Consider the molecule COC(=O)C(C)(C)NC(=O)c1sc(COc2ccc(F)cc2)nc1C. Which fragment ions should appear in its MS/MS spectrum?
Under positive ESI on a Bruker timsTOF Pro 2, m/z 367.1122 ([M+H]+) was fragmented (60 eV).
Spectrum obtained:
#mass/charge	INTENSITY
70.996	0.15
72.004	0.16
84.004	0.12
85.011	0.16
111.014	0.24
112.023	0.82
139.009	0.42
140.017	1.00
Collision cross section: 192.1
